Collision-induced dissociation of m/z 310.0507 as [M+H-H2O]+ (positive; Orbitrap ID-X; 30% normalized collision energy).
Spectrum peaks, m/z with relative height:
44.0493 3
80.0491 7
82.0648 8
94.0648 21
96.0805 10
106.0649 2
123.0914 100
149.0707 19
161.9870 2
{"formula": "C14H15Cl2N3O2", "smiles": "N(C(=O)NCC(O)c1cccn1C)c1ccc(Cl)c(Cl)c1"}
